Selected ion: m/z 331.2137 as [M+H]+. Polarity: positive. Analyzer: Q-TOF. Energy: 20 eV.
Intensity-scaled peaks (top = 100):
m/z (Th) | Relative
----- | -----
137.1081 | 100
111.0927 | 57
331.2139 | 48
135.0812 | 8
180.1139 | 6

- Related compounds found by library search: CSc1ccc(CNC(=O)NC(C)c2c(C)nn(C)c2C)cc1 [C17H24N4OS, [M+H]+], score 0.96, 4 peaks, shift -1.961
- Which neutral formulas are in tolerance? C15H27FN4O3 (-0.9 ppm), C18H26N4O2 (+2.6 ppm), C17H30O6 (+6.6 ppm); 20 CHNOPSFCl formulas within 10 ppm
- Predicted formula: C18H26N4O2
- Formula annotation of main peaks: 180.1139 C9H14N3O+, 137.1081 C8H13N2+, 135.0812 C9H11O+, 111.0927 C6H11N2+
- Proposed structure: CCOc1ccccc1CNC(=O)NC(C)c1c(C)nn(C)c1C
